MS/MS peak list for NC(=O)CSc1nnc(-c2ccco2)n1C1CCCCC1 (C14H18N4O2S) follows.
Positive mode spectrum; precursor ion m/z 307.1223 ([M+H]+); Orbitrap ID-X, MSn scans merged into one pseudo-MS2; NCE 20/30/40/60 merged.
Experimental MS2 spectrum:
strong (>30%): 94.0286 180.0226 [C7H6N3OS+] 208.0176 [C8H6N3O2S+] 225.0441 [C8H9N4O2S+]
medium (5-30%): 55.0542 [C4H7+] 71.9901 [C2H2NS+] 93.0208 121.0395 198.0331 307.1225 [C14H19N4O2S+]
weak (<5%): 83.0854 [C6H11+] 96.0443 136.0505 [C6H6N3O+] 149.0345 152.0276 [C6H6N3S+] 166.0070 [C6H4N3OS+]
